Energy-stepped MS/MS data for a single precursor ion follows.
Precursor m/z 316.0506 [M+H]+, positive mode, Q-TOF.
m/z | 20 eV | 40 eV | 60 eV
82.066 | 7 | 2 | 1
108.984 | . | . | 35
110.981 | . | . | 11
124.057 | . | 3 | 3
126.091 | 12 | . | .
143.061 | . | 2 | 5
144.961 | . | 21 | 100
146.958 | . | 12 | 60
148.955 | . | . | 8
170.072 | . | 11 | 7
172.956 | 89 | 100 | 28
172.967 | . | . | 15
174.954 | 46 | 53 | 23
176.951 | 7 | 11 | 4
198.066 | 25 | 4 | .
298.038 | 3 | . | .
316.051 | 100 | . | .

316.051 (C14H16Cl2NO3+) dominates at low energy and 144.961 (C6H3Cl2+) at high energy.
Question: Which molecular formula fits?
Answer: C14H15Cl2NO3
Question: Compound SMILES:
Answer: O=C(O)CC1CCN(C(=O)c2ccc(Cl)c(Cl)c2)CC1
